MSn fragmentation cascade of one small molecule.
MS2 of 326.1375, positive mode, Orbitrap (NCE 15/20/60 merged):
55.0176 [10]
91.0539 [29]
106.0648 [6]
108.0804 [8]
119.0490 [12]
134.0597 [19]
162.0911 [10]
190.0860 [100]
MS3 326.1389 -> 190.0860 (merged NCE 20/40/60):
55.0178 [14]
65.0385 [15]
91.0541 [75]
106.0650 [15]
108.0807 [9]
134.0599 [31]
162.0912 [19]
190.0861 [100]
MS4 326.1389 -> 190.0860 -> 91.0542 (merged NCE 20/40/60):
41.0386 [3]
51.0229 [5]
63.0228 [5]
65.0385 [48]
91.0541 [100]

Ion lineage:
C19H20NO4+ -(C8H8O2)-> C11H12NO2+ -(C4H5NO2)-> C7H7+
ADDUCT	[M+H]+
FORMULA	C19H19NO4
SMILES	Cc1ccccc1NC(=O)CCC(=O)OCC(=O)c1ccccc1
NAME	2-oxo-2-phenylethyl 4-oxo-4-(2-toluidino)butanoate
